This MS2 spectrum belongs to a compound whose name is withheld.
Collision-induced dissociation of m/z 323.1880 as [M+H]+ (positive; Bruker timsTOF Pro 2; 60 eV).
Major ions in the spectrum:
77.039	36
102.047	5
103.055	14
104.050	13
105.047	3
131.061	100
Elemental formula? C19H22N4O. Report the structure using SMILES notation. CCc1ccccc1NC(=O)CN(C)Cc1ccc2cn[nH]c2c1. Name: N-(2-ethylphenyl)-2-{[(1H-indazol-6-yl)methyl](methyl)amino}acetamide.
